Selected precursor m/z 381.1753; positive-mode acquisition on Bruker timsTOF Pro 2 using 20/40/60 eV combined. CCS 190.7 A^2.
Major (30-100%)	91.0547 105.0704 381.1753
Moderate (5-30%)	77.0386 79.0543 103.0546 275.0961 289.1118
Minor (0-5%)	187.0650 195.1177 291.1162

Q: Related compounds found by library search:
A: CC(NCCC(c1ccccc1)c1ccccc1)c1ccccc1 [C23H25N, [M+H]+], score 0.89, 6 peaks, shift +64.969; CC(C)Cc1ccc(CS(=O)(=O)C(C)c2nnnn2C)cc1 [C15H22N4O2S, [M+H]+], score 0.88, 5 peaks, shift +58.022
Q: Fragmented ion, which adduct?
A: [M+H]+
Q: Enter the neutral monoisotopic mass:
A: 380.1671
Q: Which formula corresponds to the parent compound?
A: C21H24N4OS
Q: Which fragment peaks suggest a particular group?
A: 91.0547 = benzyl/tropylium, 77.0386 = phenyl
Q: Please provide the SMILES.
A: Cc1cccc(CSc2nnc(N3CCOCC3)n2Cc2ccccc2)c1
